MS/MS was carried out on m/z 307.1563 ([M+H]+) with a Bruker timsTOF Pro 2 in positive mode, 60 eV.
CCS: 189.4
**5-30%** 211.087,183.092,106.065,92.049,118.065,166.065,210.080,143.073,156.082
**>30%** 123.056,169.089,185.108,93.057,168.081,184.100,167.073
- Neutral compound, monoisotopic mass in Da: 306.1481
- Elemental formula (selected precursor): C18H19N4O+
- MS2 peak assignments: 211.087 C13H11N2O+; 185.108 C12H13N2+; 184.100 C12H12N2+; 169.089 C12H11N+; 168.081 C12H10N+; 167.073 C12H9N+; 123.056 C6H7N2O+; 93.057 C6H7N+
- Which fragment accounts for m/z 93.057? C6H7N+
- What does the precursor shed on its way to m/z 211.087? C5H8N2
- So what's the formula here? C18H18N4O
- How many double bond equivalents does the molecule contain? 12
- Moieties: amide; benzene ring; pyridine; pyrazole
- Structure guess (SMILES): Cc1[nH]nc(C(=O)Nc2ccc(Cc3ccncc3)cc2)c1C
